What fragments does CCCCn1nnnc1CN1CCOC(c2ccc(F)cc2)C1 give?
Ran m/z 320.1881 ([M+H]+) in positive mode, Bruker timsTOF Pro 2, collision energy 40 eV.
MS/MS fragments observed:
abundant: 194.098 [C11H13FNO+], 164.088 [C10H11FN+]
less abundant: 123.061 [C8H8F+], 109.046 [C7H6F+], 136.057 [C8H7FN+], 135.061 [C9H8F+], 103.055, 147.062 [C10H8F+]
low abundance: 135.048 [C8H6FN+], 149.064 [C9H8FN+], 148.058 [C9H7FN+], 127.055 [C10H7+], 137.076 [C9H10F+], 162.072 [C10H9FN+], 146.041 [C9H5FN+]
CCS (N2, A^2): 182.0
